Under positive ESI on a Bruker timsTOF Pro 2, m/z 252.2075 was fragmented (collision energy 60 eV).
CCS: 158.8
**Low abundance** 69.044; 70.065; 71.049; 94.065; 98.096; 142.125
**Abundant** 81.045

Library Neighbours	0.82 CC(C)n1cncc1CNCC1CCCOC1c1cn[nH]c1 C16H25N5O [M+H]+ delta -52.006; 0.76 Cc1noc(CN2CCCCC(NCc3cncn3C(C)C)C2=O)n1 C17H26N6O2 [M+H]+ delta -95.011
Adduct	[M+H]+
Formula	C14H25N3O
Rdbe	4
Smiles	c1cn(C(C)C)c(CN2CCCC(C(C)O)C2)n1
